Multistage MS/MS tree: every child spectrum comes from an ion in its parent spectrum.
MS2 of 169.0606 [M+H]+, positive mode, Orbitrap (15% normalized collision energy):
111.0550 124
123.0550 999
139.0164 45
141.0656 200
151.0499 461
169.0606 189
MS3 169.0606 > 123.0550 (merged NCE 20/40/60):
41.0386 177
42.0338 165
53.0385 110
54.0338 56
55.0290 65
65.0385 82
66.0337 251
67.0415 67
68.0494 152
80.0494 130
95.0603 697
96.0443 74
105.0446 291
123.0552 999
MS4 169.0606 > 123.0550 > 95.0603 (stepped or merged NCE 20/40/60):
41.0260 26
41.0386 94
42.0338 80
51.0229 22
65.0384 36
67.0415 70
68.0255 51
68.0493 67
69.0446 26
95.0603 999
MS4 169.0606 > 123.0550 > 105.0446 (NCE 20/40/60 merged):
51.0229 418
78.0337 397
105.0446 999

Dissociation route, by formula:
C7H9N2O3+ -(CH2O2)-> C6H7N2O+ -(CO)-> C5H7N2+
C7H9N2O3+ -(CH2O2)-> C6H7N2O+ -(H2O)-> C6H5N2+
Formula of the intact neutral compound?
C7H8N2O3
Structure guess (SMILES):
Cc1ccc(=O)n(CC(=O)O)n1
